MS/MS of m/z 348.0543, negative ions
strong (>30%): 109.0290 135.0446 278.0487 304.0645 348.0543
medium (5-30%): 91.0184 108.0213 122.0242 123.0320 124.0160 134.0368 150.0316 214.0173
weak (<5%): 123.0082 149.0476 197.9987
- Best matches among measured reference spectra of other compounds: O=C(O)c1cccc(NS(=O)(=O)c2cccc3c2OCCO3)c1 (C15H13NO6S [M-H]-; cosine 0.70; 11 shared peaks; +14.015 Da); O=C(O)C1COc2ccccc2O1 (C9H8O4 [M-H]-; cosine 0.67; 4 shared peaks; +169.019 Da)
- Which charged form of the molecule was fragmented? [M-H]-
- Candidate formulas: C16H15NO6S (-1.2 ppm), C15H10F3N5S (+1.9 ppm), C8H18F2N5O2PS2 (+2.3 ppm); 47 CHNOPSFCl formulas within 5 ppm
- what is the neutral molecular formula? C16H15NO6S
- Fragmentation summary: 304.0645 C15H14NO4S-, 135.0446 C8H7O2-, 109.0290 C6H5O2-
- Substructures: carboxylic acid, sulfonamide, benzene ring
- Any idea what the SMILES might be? N(Cc1ccc(C(=O)O)cc1)S(=O)(=O)c1ccc2c(c1)OCCO2
- Instrument: Orbitrap ID-X
- CE: NCE 20/30/60 merged
